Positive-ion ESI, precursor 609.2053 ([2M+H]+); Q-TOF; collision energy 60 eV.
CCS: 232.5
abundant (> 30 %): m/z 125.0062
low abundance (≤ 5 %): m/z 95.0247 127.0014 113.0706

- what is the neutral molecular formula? C14H16N4O2S
- Assign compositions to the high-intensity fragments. 125.0062 C6H5OS+; 95.0247 C4H3N2O+
- Groups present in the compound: amide; piperazine; thiophene; pyrazole
- Compound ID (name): 1-(5-methylthiophene-2-carbonyl)-4-(1H-pyrazole-3-carbonyl)piperazine
- Structure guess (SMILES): Cc1ccc(C(=O)N2CCN(C(=O)c3cc[nH]n3)CC2)s1
